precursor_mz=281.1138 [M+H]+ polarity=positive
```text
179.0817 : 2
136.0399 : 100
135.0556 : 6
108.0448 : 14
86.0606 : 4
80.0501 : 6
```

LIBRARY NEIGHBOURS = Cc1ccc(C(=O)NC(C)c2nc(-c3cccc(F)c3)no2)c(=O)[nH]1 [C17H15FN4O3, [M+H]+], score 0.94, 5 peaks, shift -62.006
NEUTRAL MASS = 280.1059
CANDIDATE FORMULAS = C13H16N2O5 (+2.1 ppm), C14H12N6O (-2.6 ppm), C14H17FN2OS (+7.0 ppm), C13H25ClS2 (-7.5 ppm), C13H19ClF2O2 (+8.4 ppm); 26 CHNOPSFCl formulas within 10 ppm
FORMULA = C13H16N2O5
PRECURSOR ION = C13H17N2O5+
FRAGMENTS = 136.0399 C7H6NO2+, 135.0556 C7H7N2O+, 108.0448 C6H6NO+, 86.0606 C4H8NO+, 80.0501 C5H6N+
NAME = 2-[4-(6-methyl-2-oxo-1,2-dihydropyridine-3-carbonyl)morpholin-3-yl]acetic acid
SMILES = C1OCCN(C(=O)c2ccc(C)[nH]c2=O)C1CC(=O)O
INSTRUMENT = Bruker timsTOF Pro 2
COLLISION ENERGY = 40 eV
CCS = 160.2
